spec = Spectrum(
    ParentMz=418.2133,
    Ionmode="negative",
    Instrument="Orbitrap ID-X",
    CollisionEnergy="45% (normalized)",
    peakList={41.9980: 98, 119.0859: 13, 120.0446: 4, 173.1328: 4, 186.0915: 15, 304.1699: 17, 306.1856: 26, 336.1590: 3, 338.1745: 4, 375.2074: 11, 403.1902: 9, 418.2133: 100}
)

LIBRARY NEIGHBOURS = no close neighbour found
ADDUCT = [M-H]-
NEUTRAL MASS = 419.2209
FORMULA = C25H29N3O3
FRAGMENTS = 403.1902 C24H25N3O3-, 375.2074 C24H27N2O2-, 306.1856 C21H24NO-, 304.1699 C21H22NO-, 186.0915 C12H12NO-, 173.1328 C13H17-, 119.0859 C9H11-, 41.9980 CNO-
GROUPS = amide; imide; urea; benzene ring; piperidine
SMILES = Cc1ccc(CC2CCN(C(=O)c3ccc(C4(C)NC(=O)NC4=O)cc3)CC2)cc1C
